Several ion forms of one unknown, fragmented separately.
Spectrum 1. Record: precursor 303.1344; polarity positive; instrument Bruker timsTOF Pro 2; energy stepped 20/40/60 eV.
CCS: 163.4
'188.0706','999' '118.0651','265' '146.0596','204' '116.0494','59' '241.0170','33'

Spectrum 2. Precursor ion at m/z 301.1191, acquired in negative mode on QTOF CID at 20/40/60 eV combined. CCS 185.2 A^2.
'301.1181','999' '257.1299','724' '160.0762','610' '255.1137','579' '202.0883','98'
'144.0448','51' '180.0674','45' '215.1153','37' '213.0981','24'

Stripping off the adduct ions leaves 302.1271 from 303.1344 as [M+H]+, 302.1264 from 301.1191 as [M-H]-.
Elemental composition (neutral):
C16H18N2O4
Annotate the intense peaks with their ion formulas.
from the [M+H]+ precursor, 188.0706 C11H10NO2+; 146.0596 C9H8NO+; 118.0651 C8H8N+; 116.0494 C8H6N+
Suggested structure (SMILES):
CC(=O)N1CCc2cc(C(=O)N(CC(=O)O)C3CC3)ccc21
Name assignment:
2-[1-(1-acetyl-2,3-dihydro-1H-indol-5-yl)-N-cyclopropylformamido]acetic acid
